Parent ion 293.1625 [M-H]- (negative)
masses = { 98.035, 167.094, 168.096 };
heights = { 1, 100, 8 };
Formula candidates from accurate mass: C11H23FN4O4 (-1.9 ppm), C14H22N4O3 (+2.0 ppm), C12H27N2O4P (-3.6 ppm), C13H27ClN2O3 (-4.2 ppm), C13H26O7 (+6.5 ppm); 13 CHNOPSFCl formulas within 10 ppm
Formula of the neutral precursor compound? C14H22N4O3
Inferred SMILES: O=C(COC1CCCC1)N1CCCC(c2nc(=O)[nH][nH]2)C1
Name: 5-{1-[2-(cyclopentyloxy)acetyl]piperidin-3-yl}-2,3-dihydro-1H-1,2,4-triazol-3-one
MS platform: Bruker timsTOF Pro 2
Collision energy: 40 eV
Collision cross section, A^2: 172.0
